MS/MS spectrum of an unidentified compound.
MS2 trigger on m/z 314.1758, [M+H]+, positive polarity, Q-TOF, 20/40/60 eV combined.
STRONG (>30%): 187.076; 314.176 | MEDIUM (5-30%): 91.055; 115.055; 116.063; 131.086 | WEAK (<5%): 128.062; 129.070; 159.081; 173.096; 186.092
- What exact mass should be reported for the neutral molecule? 313.1678
- Annotated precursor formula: C19H24NO3+
- Dominant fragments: 187.076 C12H11O2+; 131.086 C10H11+; 116.063 C9H8+; 115.055 C9H7+; 91.055 C7H7+
- Peak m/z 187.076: C12H11O2+
- Loss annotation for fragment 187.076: C7H13NO
- Predicted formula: C19H23NO3
- RDBE: 9
- Which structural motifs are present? amide, benzene ring, furan
- Please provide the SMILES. C1COCCC12CN(C(=O)c1oc3c(C)ccc(C)c3c1C)C2
- Can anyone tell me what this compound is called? 2-(3,4,7-trimethyl-1-benzofuran-2-carbonyl)-7-oxa-2-azaspiro[3.5]nonane
